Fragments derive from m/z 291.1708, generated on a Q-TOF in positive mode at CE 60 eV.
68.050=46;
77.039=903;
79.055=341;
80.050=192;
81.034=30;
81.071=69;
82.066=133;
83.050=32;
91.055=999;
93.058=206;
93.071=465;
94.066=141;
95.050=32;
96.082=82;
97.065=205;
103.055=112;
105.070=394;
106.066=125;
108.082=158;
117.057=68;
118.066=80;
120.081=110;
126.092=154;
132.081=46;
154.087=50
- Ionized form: [M+H]+
- What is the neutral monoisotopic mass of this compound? 290.1630
- Candidate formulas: C16H22N2O3 (+1.7 ppm), C13H23FN2O4 (-2.3 ppm), C15H27ClO3 (-4.6 ppm), C11H22F4N2O2 (+6.1 ppm); 14 CHNOPSFCl formulas within 10 ppm
- Elemental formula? C16H22N2O3
- Which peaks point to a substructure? 91.055 = benzyl/tropylium, 77.039 = phenyl
- Assigned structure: O=C(NCc1ccccc1CO)C12CCOCC1CNC2
